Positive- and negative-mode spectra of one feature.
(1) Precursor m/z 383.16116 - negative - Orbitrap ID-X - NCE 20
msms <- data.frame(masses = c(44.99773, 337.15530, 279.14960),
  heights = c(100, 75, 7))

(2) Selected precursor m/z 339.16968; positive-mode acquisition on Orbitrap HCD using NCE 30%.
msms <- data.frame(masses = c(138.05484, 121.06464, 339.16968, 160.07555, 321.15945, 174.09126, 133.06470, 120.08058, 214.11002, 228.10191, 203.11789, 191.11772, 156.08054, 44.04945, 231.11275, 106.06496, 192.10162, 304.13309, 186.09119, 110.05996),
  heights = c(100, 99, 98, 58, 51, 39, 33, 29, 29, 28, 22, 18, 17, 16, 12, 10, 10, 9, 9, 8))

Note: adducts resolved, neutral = 338.1630 from 383.16116 as [M+HCOO]-, 338.1624 from 339.16968 as [M+H]+.
1. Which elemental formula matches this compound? C20H22N2O3
2. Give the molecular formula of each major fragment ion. from the [M+H]+ precursor, 321.15945 C20H21N2O2+, 174.09126 C11H12NO+, 160.07555 C10H10NO+, 138.05484 C7H8NO2+, 121.06464 C8H9O+
3. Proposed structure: Cc1ccccc1OCC(=O)NCC1CC(=O)N(c2ccccc2)C1
